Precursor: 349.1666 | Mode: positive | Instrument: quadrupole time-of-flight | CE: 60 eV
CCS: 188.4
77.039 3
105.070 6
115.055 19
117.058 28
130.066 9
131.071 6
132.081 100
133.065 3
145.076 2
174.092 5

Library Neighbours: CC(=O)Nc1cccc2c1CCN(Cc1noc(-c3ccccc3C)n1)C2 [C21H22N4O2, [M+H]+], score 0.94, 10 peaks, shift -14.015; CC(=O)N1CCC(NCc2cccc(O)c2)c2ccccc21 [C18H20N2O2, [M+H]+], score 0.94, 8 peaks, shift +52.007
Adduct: [M+H]+
Formula: C20H20N4O2
Fragments: 174.092 C11H12NO+; 132.081 C9H10N+; 130.066 C9H8N+; 117.058 C8H7N+; 115.055 C9H7+; 105.070 C8H9+
Diagnostic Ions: 77.039 = phenyl
Name: N-{2-[(5-phenyl-1,2,4-oxadiazol-3-yl)methyl]-1,2,3,4-tetrahydroisoquinolin-5-yl}acetamide
Smiles: CC(=O)Nc1cccc2c1CCN(Cc1noc(-c3ccccc3)n1)C2
